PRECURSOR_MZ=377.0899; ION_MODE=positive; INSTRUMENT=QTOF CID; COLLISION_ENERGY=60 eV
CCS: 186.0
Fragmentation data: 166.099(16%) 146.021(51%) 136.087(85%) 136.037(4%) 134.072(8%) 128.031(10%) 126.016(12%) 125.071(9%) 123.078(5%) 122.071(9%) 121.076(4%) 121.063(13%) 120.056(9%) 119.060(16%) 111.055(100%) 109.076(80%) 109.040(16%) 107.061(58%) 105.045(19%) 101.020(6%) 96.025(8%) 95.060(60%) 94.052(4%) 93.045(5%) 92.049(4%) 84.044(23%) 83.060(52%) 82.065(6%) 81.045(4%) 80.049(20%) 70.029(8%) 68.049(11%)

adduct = [M+H]+
formula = C14H15F3N4O3S
smiles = Cn1cc(C2CN(S(=O)(=O)c3ccc(C(F)(F)F)nc3)CCO2)cn1
